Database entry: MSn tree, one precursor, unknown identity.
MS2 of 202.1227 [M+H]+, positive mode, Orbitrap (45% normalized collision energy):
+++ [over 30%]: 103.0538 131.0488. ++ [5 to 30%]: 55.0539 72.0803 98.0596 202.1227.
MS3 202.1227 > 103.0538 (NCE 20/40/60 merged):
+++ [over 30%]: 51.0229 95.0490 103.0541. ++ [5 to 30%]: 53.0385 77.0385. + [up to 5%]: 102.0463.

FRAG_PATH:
C13H16NO+ -(C5H9NO)-> C8H7+
Formula: C13H15NO
Np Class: Alkaloids > Lysine alkaloids
Smiles: O=C(C=Cc1ccccc1)N1CCCC1
Name: 1-Cinnamoylpyrrolidine
